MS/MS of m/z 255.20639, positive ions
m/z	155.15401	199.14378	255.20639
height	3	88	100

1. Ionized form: [M+H]+
2. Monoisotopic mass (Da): 254.1994
3. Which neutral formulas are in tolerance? C14H26N2O2 (-1.2 ppm), C7H23FN8O (+4.8 ppm)
4. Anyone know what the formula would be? C14H26N2O2
5. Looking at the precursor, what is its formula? C14H27N2O2+
6. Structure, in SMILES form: CC(C)(C)OC(=O)N1CCC2(CCNCC2)CC1
7. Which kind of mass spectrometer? Orbitrap ID-X
8. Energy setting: NCE 20
